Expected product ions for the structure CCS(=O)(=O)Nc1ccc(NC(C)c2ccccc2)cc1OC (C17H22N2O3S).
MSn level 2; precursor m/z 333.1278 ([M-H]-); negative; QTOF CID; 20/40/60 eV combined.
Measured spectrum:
peak_list = {63.963: (51, "O2S-"), 93.002: (378, "C2H5O2S-"), 121.040: 71, 213.033: (44, "C8H9N2O3S-"), 228.058: 999, 333.128: (303, "C17H21N2O3S-")}
CCS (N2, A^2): 184.5
